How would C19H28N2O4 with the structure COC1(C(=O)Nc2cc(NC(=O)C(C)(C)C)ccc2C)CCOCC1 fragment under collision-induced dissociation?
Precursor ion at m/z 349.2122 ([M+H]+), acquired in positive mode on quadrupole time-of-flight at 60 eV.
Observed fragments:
m/z 271.144: 354 (C16H19N2O2+); 201.102: 285 (C12H13N2O+); 199.087: 375 (C12H11N2O+); 188.095: 371 (C11H12N2O+); 187.087: 455 (C11H11N2O+); 175.087: 841 (C10H11N2O+); 174.079: 785 (C10H10N2O+); 173.071: 493 (C10H9N2O+); 161.071: 1000 (C9H9N2O+); 160.063: 581 (C9H8N2O+); 159.093: 488 (C10H11N2+); 158.092: 472; 157.077: 654 (C10H9N2+); 147.092: 335 (C9H11N2+); 147.056: 316 (C8H7N2O+); 143.061: 623 (C9H7N2+); 135.092: 656 (C8H11N2+); 132.068: 372 (C8H8N2+); 106.065: 636 (C7H8N+); 85.066: 808 (C5H9O+)
